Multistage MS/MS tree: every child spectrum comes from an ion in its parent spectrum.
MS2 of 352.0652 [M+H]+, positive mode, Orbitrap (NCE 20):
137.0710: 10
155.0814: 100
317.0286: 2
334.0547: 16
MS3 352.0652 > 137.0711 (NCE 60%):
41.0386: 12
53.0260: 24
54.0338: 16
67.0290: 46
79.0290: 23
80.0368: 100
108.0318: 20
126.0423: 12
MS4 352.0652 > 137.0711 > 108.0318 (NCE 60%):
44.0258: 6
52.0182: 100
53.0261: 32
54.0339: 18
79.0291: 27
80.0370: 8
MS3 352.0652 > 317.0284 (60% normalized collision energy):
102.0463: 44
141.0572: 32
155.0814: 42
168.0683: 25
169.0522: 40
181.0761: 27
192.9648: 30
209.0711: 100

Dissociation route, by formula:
C15H19BrN3O2+ -(C8H10BrNO)-> C7H9N2O+ -(C2H5)-> C5H4N2O+
C15H19BrN3O2+ -(H5NO)-> C15H14BrN2O+
Q: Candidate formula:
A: C15H18BrN3O2
Q: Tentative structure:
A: CCCc1cc(C(=O)NCC(O)c2cccc(Br)c2)n[nH]1
